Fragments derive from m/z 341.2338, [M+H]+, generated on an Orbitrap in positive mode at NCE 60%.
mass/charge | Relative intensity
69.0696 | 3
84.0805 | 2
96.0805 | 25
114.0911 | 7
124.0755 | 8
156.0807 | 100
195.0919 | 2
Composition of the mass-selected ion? C20H29N4O+. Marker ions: 84.0805 = tetrahydropyridinium (piperidine type). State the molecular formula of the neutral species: C20H28N4O. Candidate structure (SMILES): CN(C)C1CCCN(CC(=O)NCCc2cccc3cccnc23)C1.
